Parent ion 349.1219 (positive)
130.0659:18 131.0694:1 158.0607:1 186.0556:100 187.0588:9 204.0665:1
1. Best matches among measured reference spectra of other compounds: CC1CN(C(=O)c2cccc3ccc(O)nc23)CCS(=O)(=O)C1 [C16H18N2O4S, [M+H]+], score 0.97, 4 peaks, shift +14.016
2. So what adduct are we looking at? [M+H]+
3. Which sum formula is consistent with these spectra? C17H20N2O4S
4. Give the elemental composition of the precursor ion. C17H21N2O4S+
5. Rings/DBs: 9
6. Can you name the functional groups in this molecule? amide, sulfone, benzene ring, pyridine
7. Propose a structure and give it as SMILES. Cc1c(C(=O)N2CCC(C)S(=O)(=O)CC2)c(O)nc2ccccc12
8. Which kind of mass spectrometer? Bruker timsTOF Pro 2
9. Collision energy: 40 eV
10. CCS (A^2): 175.1
